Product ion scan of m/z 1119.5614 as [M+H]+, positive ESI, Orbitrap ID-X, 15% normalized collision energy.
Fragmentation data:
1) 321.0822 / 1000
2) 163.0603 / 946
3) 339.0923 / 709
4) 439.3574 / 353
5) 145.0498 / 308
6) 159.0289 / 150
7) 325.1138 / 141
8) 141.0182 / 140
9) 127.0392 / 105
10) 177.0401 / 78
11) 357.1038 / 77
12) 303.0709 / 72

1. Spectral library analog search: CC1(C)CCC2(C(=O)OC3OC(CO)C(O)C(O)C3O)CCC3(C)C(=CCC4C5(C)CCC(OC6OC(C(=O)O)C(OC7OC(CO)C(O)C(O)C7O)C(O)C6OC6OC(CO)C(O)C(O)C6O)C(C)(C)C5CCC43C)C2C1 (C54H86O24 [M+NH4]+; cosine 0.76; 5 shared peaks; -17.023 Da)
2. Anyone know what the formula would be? C54H86O24
3. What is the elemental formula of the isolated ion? C54H87O24+
4. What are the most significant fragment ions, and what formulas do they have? 177.0401 C6H9O6+, 163.0603 C6H11O5+, 159.0289 C6H7O5+, 145.0498 C6H9O4+, 141.0182 C6H5O4+, 127.0392 C6H7O3+
5. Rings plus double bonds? 12
6. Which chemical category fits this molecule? Terpene glycosides
7. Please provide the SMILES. CC1(C)CCC2(C(=O)OC3OC(CO)C(O)C(O)C3O)CCC3(C)C(=CCC4C5(C)CCC(OC6OC(C(=O)O)C(OC7OC(CO)C(O)C(O)C7O)C(OC7OC(CO)C(O)C(O)C7O)C6O)C(C)(C)C5CCC43C)C2C1
